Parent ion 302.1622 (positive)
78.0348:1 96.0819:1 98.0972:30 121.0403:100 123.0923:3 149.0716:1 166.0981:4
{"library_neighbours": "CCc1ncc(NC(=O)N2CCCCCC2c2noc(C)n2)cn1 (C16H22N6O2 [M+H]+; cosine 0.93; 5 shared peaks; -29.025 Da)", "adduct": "[M+H]+", "candidate_formulas": "C9H25Cl2N7 (+0.2 ppm), C15H19N5O2 (+3.5 ppm), C11H24FNO7 (+4.1 ppm), C15H27NOS2 (+5.0 ppm), C14H23NO6 (+7.9 ppm); 22 CHNOPSFCl formulas within 10 ppm", "formula": "C15H19N5O2", "smiles": "Cc1nc(C2CCCCCN2C(=O)Nc2cccnc2)no1", "instrument": "Bruker timsTOF Pro 2", "collision_energy": "40 eV", "ccs": "174.6"}
